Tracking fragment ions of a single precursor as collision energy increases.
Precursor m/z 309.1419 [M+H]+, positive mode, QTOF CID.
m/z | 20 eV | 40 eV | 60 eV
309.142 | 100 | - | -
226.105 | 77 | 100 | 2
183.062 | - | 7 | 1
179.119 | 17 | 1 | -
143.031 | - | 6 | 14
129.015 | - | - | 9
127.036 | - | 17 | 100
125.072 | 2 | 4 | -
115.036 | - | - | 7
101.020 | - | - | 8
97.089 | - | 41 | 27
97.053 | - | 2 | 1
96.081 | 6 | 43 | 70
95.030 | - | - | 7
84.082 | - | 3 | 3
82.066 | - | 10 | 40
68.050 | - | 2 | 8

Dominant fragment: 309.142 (C16H19F2N2O2+) at low energy, 127.036 (C7H5F2+) at high energy.
1. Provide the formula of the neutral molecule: C16H18F2N2O2
2. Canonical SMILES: Cc1cc(CN2CCC(Oc3ccc(F)cc3F)CC2)no1
3. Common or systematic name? 4-(2,4-difluorophenoxy)-1-[(5-methyl-1,2-oxazol-3-yl)methyl]piperidine
